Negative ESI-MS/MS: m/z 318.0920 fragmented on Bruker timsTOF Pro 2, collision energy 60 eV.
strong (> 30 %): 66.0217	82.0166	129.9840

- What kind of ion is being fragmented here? [M-H]-
- Candidate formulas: C15H17N3O3S (+0.7 ppm), C9H18N7O2PS (+3.9 ppm), C10H17F4N3O2S (+4.8 ppm); 60 CHNOPSFCl formulas within 10 ppm
- Molecular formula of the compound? C15H17N3O3S
- Which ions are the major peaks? 129.9840 C3H2N2O2S-
- Contained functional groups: aniline nitrogen, sulfonamide, benzene ring, pyrazole
- Library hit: 1-(1H-pyrazole-4-sulfonyl)-1,2-dihydrospiro[indole-3,4'-oxane]
- Molecular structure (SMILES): N1(S(=O)(=O)c2cn[nH]c2)CC2(CCOCC2)c2ccccc21
